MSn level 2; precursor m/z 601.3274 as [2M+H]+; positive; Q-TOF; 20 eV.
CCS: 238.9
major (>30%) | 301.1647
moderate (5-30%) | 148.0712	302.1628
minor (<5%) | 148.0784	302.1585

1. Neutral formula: C16H20N4O2
2. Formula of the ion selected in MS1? C32H41N8O4+
3. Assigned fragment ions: 301.1647 C16H21N4O2+
4. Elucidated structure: CCN(C(=O)C1NCCOc2ccccc21)c1cnn(C)c1
